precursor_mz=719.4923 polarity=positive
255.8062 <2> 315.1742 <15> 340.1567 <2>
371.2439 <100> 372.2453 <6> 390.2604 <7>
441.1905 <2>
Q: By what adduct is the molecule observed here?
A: [2M+Na]+
Q: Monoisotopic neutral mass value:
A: 348.2525
Q: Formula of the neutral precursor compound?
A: C19H32N4O2
Q: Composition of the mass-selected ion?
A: C38H64N8NaO4+
Q: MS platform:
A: Bruker timsTOF Pro 2
Q: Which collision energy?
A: 60 eV
Q: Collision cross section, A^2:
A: 281.6
